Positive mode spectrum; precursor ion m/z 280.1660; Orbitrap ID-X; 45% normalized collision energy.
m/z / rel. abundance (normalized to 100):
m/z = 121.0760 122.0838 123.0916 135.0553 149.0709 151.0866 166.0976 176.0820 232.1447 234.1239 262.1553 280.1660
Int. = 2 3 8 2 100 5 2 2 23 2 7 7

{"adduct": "[M+H]+", "formula": "C14H21N3O3", "fragments": "262.1553 C14H20N3O2+, 232.1447 C13H18N3O+, 151.0866 C8H11N2O+, 149.0709 C8H9N2O+, 123.0916 C7H11N2+, 122.0838 C7H10N2+", "groups": "amide; alcohol; pyridine", "smiles": "CN(C)c1ccc(C(=O)NCC2(O)CCOCC2)cn1"}
